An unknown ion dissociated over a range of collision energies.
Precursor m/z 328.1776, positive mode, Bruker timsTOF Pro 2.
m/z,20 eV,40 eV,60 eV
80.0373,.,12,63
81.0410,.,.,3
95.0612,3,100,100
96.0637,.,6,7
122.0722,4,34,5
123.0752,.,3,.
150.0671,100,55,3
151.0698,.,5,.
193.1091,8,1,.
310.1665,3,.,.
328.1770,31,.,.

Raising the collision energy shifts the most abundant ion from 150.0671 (C7H8N3O+) to 95.0612 (C5H7N2+).
ADDUCT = [M+H]+
FRAGMENTS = 150.0671 C7H8N3O+; 122.0722 C6H8N3+; 95.0612 C5H7N2+; 80.0373 C4H4N2+
FORMULA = C17H21N5O2
SMILES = CN(C)c1cnc(C(=O)N2CCN(c3ccccc3O)CC2)cn1
